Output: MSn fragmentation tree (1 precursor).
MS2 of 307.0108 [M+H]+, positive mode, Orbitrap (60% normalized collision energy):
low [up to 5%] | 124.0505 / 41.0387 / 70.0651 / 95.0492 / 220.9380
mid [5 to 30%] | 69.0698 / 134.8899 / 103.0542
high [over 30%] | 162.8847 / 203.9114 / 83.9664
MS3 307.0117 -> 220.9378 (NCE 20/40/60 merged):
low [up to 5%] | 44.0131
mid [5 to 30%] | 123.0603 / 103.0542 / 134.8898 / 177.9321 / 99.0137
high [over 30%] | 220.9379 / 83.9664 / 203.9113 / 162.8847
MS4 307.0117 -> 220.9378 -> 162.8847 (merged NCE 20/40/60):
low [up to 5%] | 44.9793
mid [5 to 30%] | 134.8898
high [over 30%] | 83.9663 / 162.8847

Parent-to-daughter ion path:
C10H16BrN2O2S+ -(C5H10O)-> C5H6BrN2OS+ -(C2H6N2)-> C3BrOS+
- What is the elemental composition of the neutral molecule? C10H15BrN2O2S
- In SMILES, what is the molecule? Cc1nsc(Br)c1C(=O)NC(C)CC(C)O
